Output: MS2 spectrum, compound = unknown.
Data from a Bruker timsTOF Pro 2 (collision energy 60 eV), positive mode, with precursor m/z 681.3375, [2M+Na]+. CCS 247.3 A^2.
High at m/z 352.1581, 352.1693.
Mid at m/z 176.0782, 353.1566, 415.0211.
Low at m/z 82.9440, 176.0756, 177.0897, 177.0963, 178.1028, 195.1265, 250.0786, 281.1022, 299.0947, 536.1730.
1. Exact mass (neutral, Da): 329.1739
2. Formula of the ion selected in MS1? C36H46N6NaO6+
3. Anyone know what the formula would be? C18H23N3O3
4. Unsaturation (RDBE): 9
5. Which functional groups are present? amide; benzene ring; pyrazole
6. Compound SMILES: Cc1nn(C)c(C)c1C(=O)NC(C)c1ccc2c(c1)OCCCO2
